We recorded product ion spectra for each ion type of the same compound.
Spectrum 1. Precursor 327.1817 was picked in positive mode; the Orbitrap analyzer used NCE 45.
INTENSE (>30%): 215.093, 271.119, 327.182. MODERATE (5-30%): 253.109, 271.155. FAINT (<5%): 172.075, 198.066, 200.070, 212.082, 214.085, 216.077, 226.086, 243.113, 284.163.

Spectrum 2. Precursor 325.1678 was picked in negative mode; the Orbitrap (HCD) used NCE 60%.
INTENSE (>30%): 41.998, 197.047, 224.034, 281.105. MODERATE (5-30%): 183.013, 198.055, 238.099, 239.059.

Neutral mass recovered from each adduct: 326.1744 from 327.1817 as [M+H]+; 326.1751 from 325.1678 as [M-H]-.
FORMULA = C18H22N4O2
FRAGMENTS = from the [M+H]+ precursor, 271.155 C15H19N4O+; 271.119 C14H15N4O2+; 253.109 C14H13N4O+; 215.093 C11H11N4O+
SMILES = O(C)c1ccc2nc3c(cc2c1)c(NC(=O)CC)nn3CC(C)C
